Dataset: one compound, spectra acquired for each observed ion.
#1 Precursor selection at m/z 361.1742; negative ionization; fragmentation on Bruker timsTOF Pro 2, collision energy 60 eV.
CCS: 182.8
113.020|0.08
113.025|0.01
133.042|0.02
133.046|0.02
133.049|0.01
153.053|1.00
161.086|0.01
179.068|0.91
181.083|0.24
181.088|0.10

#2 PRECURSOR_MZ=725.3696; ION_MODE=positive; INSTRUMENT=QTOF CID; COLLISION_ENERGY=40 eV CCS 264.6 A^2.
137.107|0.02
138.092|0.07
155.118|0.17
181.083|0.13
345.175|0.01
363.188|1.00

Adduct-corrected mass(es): 362.1815 from 361.1742 as [M-H]-; 362.1812 from 725.3696 as [2M+H]+.
1. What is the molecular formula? C20H24F2N2O2
2. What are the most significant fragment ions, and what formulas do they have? from the [2M+H]+ precursor, 363.188 C20H25F2N2O2+; 155.118 C8H15N2O+
3. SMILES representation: O=C1CCC(NC(=O)C2(c3cc(F)cc(F)c3)CCCC2)C2(CCC2)N1
